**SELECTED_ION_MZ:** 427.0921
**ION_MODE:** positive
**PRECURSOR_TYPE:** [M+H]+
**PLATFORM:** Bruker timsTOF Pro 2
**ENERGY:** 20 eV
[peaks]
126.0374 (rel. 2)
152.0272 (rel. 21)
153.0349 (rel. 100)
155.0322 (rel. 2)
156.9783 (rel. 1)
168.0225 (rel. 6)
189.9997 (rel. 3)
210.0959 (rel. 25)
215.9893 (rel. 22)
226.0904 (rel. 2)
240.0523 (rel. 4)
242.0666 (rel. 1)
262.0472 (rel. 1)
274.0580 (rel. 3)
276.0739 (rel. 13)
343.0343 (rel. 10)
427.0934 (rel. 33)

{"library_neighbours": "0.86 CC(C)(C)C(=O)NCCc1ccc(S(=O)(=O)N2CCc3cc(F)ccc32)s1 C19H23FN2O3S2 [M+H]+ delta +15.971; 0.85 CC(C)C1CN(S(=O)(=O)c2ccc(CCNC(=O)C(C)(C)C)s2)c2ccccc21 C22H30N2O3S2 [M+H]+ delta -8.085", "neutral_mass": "426.0839", "formula": "C19H23ClN2O3S2", "smiles": "CC(C)(C)C(=O)NCCc1ccc(S(=O)(=O)N2CCc3c(Cl)cccc32)s1"}
